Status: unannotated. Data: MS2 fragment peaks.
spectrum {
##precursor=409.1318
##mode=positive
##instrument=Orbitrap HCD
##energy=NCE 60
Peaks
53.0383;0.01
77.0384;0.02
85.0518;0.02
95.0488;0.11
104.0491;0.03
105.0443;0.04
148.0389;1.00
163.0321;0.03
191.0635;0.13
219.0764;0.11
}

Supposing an [M+H]+ ion, M works out to 409.1318 - 1.0073 = 408.1245 Da.
Filtering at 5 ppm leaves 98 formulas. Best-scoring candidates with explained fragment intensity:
C15H21N8O2PS -0.1 ppm, 100%
C15H23Cl2FN6O2 +0.4 ppm, 100%
C21H20N4O3S -2.7 ppm, 100%
Coverage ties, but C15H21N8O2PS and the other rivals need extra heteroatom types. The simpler C21H20N4O3S is right (-2.7 ppm; RDBE 14).
Candidate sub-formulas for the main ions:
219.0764 C11H11N2O3+, loss of C10H10N2S
191.0635 C10H11N2S+, loss of C11H10N2O3
163.0321 C8H7N2S+, loss of C13H14N2O3
148.0389 C8H6NO2+, loss of C13H15N3OS
105.0443 C6H5N2+, loss of C15H16N2O3S
104.0491 C7H6N+, loss of C14H15N3O3S
Fragment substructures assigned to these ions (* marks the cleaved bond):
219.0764 *CCNC(=O)Cn1c(=O)oc2ccccc21
191.0635 *n1nc(-c2cccs2)cc1C1CC1
163.0321 *Cn1nc(-c2cccs2)cc1*
148.0389 *Cn1c(=O)oc2ccccc21
We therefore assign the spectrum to O=C(Cn1c(=O)oc2ccccc21)NCCn1nc(-c2cccs2)cc1C1CC1, a compound of formula C21H20N4O3S.
